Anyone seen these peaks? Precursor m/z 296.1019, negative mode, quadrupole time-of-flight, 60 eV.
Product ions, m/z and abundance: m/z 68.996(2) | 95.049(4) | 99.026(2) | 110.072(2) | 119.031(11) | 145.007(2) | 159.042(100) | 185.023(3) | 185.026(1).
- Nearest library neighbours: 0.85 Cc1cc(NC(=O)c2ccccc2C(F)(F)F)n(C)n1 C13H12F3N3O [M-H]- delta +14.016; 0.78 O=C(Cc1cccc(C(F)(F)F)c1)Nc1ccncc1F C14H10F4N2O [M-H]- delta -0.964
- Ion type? [M-H]-
- What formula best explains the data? C14H14F3N3O
- What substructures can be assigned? amide; benzene ring; pyrazole; trifluoromethyl
- Enter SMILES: Cc1cc(NC(=O)Cc2cccc(C(F)(F)F)c2)n(C)n1
